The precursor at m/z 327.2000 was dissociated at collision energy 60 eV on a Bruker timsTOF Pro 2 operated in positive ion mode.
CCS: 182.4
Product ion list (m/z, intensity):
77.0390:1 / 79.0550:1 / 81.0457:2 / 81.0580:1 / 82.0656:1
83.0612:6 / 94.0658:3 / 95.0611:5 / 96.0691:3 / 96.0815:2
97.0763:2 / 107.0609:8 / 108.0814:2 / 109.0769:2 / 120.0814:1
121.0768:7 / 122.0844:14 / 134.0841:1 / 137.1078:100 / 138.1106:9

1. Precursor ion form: [M+H]+
2. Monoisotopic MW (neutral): 326.1918
3. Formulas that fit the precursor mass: C11H22N10O2 (0.0 ppm), C16H24F2N4O (+2.8 ppm), C17H33Cl2F (-4.9 ppm), C15H28F2O5 (+6.9 ppm), C13H28F2N4OS (-7.6 ppm); 25 CHNOPSFCl formulas within 10 ppm
4. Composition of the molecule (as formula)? C16H24F2N4O
5. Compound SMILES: Cn1ccnc1C1N(C(=O)NC2CCC(F)(F)CC2)CC1(C)C
6. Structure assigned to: N-(4,4-difluorocyclohexyl)-3,3-dimethyl-2-(1-methyl-1H-imidazol-2-yl)azetidine-1-carboxamide
